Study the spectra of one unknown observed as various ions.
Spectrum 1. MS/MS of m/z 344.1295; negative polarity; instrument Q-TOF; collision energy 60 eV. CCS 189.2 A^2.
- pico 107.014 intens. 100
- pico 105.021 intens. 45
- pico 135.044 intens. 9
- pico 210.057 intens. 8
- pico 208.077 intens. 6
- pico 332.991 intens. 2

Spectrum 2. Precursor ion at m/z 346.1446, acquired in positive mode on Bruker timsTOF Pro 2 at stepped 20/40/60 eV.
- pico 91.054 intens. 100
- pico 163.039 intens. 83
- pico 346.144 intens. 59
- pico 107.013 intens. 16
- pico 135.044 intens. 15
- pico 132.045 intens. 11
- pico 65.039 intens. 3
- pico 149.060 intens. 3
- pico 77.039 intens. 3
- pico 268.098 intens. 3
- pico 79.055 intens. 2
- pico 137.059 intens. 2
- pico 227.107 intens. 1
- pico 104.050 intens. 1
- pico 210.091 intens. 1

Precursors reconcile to 345.1368 from 344.1295 as [M-H]-; 345.1373 from 346.1446 as [M+H]+.
Predicted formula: C22H19NO3
Which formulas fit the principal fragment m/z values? from the [M+H]+ precursor, 163.039 C9H7O3+, 135.044 C8H7O2+, 132.045 C8H6NO+, 107.013 C6H3O2+, 91.054 C7H7+
Suggested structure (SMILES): O=C(Nc1ccccc1Cc1ccccc1)c1ccc2c(c1)OCCO2
